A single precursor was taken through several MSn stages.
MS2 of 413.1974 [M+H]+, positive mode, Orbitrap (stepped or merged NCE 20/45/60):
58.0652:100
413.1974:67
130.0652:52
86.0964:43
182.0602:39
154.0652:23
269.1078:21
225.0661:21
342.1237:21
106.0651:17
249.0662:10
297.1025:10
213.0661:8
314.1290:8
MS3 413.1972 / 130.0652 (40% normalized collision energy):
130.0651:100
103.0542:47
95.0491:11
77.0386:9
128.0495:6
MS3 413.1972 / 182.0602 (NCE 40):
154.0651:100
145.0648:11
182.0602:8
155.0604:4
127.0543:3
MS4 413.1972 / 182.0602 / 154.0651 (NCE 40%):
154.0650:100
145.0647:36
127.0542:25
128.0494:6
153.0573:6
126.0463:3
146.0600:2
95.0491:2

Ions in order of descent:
C25H25N4O2+, minus C16H17N3O2 gives C9H8N+
{"formula": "C25H24N4O2", "name": "bisindolylmaleimide i", "smiles": "CN(C)CCCn1cc(C2=C(c3c[nH]c4ccccc34)C(=O)NC2=O)c2ccccc21"}
